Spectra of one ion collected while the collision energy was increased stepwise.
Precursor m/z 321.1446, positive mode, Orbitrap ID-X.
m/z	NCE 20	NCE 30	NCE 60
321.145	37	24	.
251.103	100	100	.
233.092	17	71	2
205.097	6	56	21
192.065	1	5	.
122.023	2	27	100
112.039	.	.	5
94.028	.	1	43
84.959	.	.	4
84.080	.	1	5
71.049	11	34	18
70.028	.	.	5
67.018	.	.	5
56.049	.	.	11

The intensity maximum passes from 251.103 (C12H15N2O4+) at low energy to 122.023 (C6H4NO2+) at high energy.
1. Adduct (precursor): [M+H]+
2. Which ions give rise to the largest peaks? 251.103 C12H15N2O4+; 233.092 C12H13N2O3+; 205.097 C11H13N2O2+; 122.023 C6H4NO2+; 94.028 C5H4NO+; 71.049 C4H7O+; 56.049 C3H6N+
3. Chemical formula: C16H20N2O5
4. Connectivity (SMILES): O=C(O)C1CCCN(C(=O)c2ccnc(OC3CCOC3)c2)C1
